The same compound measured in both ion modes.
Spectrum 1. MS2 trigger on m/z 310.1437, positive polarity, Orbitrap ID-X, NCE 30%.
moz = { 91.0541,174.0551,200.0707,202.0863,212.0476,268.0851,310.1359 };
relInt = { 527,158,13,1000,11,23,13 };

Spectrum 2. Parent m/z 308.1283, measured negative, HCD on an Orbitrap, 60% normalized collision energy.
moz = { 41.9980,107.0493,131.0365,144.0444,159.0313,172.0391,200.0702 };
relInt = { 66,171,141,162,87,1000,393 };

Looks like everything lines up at 309.1364 from 310.1437 as [M+H]+, 309.1356 from 308.1283 as [M-H]- neutral.
formula: C19H19NO3
fragments: from the [M+H]+ precursor, 202.0863 C12H12NO2+; 174.0551 C10H8NO2+; 91.0541 C7H7+
smiles: O=c1c(CCCOCc2ccccc2)c(O)[nH]c2ccccc12
